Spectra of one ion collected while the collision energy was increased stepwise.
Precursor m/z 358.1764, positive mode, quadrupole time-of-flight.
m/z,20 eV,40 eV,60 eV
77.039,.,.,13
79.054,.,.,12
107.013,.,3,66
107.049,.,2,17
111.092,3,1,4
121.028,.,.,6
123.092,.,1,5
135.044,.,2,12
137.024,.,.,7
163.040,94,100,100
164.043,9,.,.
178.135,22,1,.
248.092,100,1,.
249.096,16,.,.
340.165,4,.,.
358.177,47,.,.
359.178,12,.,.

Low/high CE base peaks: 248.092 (C13H14NO4+) / 163.040 (C9H7O3+).
- Which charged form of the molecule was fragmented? [M+H]+
- State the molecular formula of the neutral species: C19H23N3O4
- Structure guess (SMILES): Cc1nn(C)c(C)c1C1OCCC1NC(=O)c1cccc2c1OCCO2
